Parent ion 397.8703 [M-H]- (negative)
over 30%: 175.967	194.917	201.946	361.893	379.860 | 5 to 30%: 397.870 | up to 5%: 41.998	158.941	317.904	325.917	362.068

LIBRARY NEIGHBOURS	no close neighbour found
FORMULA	C13H6Cl5NO3
FRAGMENTS	201.946 C7H2Cl2NO2-, 194.917 C6H2Cl3O-, 175.967 C6H4Cl2NO-
SMILES	O=C(Nc1cc(Cl)cc(Cl)c1O)c1c(O)c(Cl)cc(Cl)c1Cl
NAME	Oxyclozanide
INSTRUMENT	Orbitrap ID-X
COLLISION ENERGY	NCE 30
